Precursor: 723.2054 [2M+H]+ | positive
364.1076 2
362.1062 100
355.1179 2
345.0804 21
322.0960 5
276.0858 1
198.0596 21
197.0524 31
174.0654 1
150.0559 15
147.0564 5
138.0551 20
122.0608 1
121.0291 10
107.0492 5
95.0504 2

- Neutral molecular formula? C16H13F2N5O3
- Which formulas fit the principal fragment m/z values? 362.1062 C16H14F2N5O3+, 138.0551 C7H8NO2+, 107.0492 C7H7O+
- Determine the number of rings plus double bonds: 12
- Structural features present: amide; benzene ring
- Connectivity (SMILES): c1(OC(F)F)ccc(-n2nnnc2COc2ccc(C(N)=O)cc2)cc1
- Which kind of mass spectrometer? Bruker timsTOF Pro 2
- Which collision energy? stepped 20/40/60 eV
- CCS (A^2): 254.5
